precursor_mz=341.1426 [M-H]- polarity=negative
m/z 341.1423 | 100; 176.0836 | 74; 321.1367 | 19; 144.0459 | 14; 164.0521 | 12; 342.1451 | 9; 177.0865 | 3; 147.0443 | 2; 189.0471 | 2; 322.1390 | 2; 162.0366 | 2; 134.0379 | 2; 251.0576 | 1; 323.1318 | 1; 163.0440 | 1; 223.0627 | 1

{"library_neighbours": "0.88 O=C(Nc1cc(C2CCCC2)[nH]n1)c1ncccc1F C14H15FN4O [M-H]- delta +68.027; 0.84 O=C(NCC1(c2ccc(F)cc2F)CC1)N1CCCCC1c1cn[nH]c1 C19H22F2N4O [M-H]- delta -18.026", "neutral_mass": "342.1492", "formula": "C18H19FN4O2", "fragments": "321.1367 C18H17N4O2-; 164.0521 C9H7FNO-; 144.0459 C9H6NO-", "smiles": "O=C1CCc2cc(C(=O)Nc3cc(C4CCCC4)[nH]n3)c(F)cc2N1", "instrument": "Bruker timsTOF Pro 2", "collision_energy": "stepped 20/40/60 eV", "ccs": "192.3"}
